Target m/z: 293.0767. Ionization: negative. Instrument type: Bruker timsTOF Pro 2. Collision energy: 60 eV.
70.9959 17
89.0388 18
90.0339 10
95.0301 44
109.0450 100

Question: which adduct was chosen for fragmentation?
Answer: [M-H]-
Question: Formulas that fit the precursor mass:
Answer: C14H15FN2O2S (+0.5 ppm), C13H17ClF2O3 (+1.9 ppm), C10H11FN8S (+9.6 ppm); 48 CHNOPSFCl formulas within 10 ppm
Question: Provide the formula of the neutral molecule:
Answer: C14H15FN2O2S
Question: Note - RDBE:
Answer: 8
Question: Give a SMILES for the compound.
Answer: Cc1ncsc1CN(C)Cc1ccc(F)cc1C(=O)O
